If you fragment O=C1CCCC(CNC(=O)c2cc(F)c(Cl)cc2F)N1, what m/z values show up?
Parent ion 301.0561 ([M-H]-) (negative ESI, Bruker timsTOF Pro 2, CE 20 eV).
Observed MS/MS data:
strong (above 30% of base peak) | 146.982 [C6H2ClF2-]; 153.067 [C7H9N2O2-]
medium (5-30%) | 126.975 [C6HClF-]; 301.055 [C13H12ClF2N2O2-]
CCS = 167.9
